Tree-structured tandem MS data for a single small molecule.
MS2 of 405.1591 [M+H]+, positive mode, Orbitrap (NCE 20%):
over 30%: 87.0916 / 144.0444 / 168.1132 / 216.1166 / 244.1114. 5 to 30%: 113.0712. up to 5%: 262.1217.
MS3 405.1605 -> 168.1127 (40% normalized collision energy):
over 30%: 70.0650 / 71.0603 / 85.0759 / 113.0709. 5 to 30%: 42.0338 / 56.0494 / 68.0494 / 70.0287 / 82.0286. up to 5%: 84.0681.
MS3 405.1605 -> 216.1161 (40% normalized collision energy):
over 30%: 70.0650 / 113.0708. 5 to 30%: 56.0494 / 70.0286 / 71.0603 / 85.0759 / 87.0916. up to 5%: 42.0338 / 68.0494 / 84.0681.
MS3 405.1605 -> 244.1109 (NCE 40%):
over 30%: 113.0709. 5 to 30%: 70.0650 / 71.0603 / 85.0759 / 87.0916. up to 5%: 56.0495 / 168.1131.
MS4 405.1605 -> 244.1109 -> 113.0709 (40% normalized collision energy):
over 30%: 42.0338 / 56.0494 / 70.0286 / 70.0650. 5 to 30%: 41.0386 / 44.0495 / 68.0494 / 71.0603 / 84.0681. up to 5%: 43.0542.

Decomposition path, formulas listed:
C19H25N4O4S+ -(C11H11NO3S)-> C8H14N3O+
C19H25N4O4S+ -(C10H7NO3)-> C9H18N3OS+
C19H25N4O4S+ -(C9H7NO2)-> C10H18N3O2S+ -(C5H9NOS)-> C5H9N2O+
{"formula": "C19H24N4O4S", "smiles": "CSCCC(NC(=O)N1CCN(C(=O)c2c[nH]c3ccccc23)CC1)C(=O)O"}
